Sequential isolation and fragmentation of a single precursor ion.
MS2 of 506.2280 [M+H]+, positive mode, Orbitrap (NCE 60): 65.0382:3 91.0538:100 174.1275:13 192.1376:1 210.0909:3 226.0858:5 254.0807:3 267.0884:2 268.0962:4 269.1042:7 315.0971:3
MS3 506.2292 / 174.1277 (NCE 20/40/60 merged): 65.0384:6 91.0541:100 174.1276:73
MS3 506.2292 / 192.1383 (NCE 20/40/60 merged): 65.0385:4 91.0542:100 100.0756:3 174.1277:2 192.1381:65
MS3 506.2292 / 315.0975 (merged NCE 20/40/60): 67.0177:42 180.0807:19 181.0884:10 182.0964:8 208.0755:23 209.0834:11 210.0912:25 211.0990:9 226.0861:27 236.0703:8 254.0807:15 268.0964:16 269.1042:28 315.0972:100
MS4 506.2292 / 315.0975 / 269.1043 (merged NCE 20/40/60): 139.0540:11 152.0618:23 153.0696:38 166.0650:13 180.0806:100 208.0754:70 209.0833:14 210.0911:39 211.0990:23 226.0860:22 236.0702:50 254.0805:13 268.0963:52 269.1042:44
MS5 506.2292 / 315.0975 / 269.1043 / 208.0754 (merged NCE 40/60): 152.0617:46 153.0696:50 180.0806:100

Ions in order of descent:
C28H32N3O6+, minus C16H16N2O6 gives C12H16N+
C28H32N3O6+, minus C16H14N2O5 gives C12H18NO+
C28H32N3O6+, minus C12H17NO gives C16H15N2O5+, minus NO2 gives C16H15NO3+, minus C2H5O2 gives C14H10NO+
Chemical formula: C28H31N3O6
Which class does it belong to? Organoheterocyclic compounds > Piperidines > Benzylpiperidines
Which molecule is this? Benidipine
Best-matching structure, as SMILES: COC(=O)C1=C(C)NC(C)=C(C(=O)OC2CCCN(Cc3ccccc3)C2)C1c1cccc([N+](=O)[O-])c1
